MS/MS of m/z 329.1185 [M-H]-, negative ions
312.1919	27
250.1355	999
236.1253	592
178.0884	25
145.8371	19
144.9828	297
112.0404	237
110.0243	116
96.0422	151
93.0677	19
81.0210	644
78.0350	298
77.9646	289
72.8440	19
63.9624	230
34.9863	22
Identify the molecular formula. C14H22N2O5S
Product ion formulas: 144.9828 C4H3NO3S-; 112.0404 C5H6NO2-; 78.0350 C5H4N-; 77.9646 NO2S-; 63.9624 O2S-
Structure, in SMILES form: CNS(=O)(=O)c1ccc(C(=O)NC2CC(C)(C)OC2(C)C)o1
Instrument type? Bruker timsTOF Pro 2
Which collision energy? 40 eV
CCS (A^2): 185.0
